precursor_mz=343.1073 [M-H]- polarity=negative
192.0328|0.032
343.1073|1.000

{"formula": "C16H17ClN6O", "rdbe": "11", "smiles": "Cc1nn(C)cc1C(=O)NCCc1nc(-c2ccc(Cl)cc2)n[nH]1", "instrument": "Orbitrap ID-X", "collision_energy": "NCE 20"}
